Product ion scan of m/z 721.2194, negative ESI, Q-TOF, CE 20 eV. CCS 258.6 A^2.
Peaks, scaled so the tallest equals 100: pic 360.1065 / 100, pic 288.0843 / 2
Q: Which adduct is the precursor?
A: [2M-H]-
Q: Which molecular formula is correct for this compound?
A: C16H18F3NO5
Q: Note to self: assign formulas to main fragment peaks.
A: 360.1065 C16H17F3NO5-
Q: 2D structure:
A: O=C(O)CCN(C(=O)c1ccc(OC(F)(F)F)cc1)C1CCOCC1
Q: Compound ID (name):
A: 3-[N-(oxan-4-yl)-1-[4-(trifluoromethoxy)phenyl]formamido]propanoic acid
